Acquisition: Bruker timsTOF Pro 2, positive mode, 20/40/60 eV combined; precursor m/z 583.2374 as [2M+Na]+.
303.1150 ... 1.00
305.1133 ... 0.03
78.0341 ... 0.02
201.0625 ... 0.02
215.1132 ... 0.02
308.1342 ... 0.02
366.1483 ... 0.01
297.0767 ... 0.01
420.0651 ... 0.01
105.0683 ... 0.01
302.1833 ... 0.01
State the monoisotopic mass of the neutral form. 280.1245. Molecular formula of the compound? C14H20N2O2S. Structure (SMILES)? CCc1sc(C(=O)NC2CCNC(=O)CC2)cc1C.
